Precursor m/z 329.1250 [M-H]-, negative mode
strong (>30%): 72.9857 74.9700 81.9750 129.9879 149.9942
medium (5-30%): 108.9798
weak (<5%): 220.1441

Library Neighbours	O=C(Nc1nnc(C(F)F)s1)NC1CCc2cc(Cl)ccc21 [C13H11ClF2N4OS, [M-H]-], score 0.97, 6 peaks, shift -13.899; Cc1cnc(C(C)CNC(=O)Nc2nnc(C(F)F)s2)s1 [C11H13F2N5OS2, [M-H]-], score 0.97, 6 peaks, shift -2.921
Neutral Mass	330.1326
Candidate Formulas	C14H20F2N4OS (-0.9 ppm), C15H22O8 (+2.4 ppm), C10H23ClN4O6 (+5.0 ppm), C13H19FN4O5 (-5.1 ppm); 56 CHNOPSFCl formulas within 10 ppm
Formula	C14H20F2N4OS
Smiles	CC1(C)C2CCC1(C)C(NC(=O)Nc1nnc(C(F)F)s1)C2
Instrument	Bruker timsTOF Pro 2
Collision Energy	60 eV
Ccs	181.3
